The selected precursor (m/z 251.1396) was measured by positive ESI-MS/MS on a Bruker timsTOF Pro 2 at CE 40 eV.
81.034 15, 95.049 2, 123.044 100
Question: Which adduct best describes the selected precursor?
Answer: [M+H]+
Question: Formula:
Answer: C13H18N2O3
Question: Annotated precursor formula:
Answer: C13H19N2O3+
Question: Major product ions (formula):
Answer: 123.044 C7H7O2+, 81.034 C5H5O+
Question: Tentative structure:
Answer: Cc1cc(C(=O)N2CCC(C(N)=O)CC2)c(C)o1
Question: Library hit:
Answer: 1-(2,5-dimethylfuran-3-carbonyl)piperidine-4-carboxamide
